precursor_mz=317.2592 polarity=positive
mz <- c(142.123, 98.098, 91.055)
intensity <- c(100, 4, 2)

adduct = [M+H]+
formula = C20H32N2O
fragments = 142.123 C8H16NO+, 98.098 C6H12N+
smiles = C(CO)N1CCC(CNC2CCC(C)(c3ccccc3)C2)CC1
instrument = Bruker timsTOF Pro 2
collision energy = 40 eV
ccs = 180.6
